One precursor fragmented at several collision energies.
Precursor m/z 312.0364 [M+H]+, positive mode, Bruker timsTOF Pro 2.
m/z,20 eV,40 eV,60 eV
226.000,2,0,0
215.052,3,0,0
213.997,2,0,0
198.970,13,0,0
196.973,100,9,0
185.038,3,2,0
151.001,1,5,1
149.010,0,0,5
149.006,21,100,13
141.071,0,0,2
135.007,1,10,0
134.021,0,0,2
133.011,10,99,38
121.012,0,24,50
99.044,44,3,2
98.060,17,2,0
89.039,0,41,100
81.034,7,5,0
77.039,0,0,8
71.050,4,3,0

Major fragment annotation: 196.973 C8H5O2S2+; 133.011 C8H5S+; 99.044 C5H7O2+; 98.060 C5H8NO+. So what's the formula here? C13H13NO4S2. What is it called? 3-(1-benzothiophene-3-sulfonamido)cyclobutane-1-carboxylic acid. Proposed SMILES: O=C(O)C1CC(NS(=O)(=O)c2csc3ccccc23)C1.
